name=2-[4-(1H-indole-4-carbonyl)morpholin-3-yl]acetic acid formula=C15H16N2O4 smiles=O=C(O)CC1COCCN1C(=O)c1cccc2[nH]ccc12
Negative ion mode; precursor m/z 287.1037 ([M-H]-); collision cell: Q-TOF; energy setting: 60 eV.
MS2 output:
strong (>30%): 115.042 [C8H5N-] 116.050 [C8H6N-] 141.046 [C9H5N2-]
medium (5-30%): 155.061 [C10H7N2-] 171.055 [C10H7N2O-]
weak (<5%): 114.034 [C8H4N-]
